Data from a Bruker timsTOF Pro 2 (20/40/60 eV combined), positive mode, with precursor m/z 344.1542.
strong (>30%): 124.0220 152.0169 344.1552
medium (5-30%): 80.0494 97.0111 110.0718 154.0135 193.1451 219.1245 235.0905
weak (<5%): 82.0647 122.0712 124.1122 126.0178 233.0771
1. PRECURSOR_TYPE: [M+H]+
2. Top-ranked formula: C17H21N5OS
3. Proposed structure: N(C)(c1cccnn1)C1CCN(C(=O)c2cnc(C3CC3)s2)CC1
